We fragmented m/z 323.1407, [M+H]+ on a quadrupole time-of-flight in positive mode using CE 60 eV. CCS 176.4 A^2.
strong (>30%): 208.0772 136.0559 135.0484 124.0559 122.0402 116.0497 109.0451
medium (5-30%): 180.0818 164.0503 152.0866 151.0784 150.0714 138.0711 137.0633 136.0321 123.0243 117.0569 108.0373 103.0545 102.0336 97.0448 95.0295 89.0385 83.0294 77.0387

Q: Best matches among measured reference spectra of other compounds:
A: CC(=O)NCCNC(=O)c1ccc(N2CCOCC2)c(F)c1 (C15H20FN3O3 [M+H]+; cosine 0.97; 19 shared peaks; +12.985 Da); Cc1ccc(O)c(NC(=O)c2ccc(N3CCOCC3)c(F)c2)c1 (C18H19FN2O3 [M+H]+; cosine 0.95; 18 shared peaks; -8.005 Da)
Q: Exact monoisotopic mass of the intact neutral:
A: 322.1329
Q: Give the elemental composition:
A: C16H19FN2O4
Q: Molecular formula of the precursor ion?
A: C16H20FN2O4+
Q: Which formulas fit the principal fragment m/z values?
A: 208.0772 C11H11FNO2+, 122.0402 C7H5FN+, 109.0451 C7H6F+
Q: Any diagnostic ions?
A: 109.0451 = fluorobenzyl, 77.0387 = phenyl
Q: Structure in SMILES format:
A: O=C(O)C1CCCN1C(=O)c1ccc(N2CCOCC2)c(F)c1
